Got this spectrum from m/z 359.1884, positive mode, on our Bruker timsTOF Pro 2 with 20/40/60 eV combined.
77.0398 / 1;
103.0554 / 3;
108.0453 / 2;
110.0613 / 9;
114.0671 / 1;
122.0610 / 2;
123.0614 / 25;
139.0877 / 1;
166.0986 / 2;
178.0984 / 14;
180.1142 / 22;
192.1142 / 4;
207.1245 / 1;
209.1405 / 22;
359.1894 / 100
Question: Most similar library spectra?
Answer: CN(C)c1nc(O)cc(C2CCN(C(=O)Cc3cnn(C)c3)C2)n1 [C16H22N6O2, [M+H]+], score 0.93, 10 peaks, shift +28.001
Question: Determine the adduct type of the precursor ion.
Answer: [M+H]+
Question: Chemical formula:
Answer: C19H23FN4O2
Question: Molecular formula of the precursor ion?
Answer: C19H24FN4O2+
Question: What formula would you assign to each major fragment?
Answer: 123.0614 C8H8F+
Question: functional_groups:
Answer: amide; benzene ring; pyrrolidine; pyrimidine; aryl fluoride
Question: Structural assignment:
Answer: c1c(O)nc(N(C)C)nc1C1CCN(C(=O)Cc2cc(C)ccc2F)C1
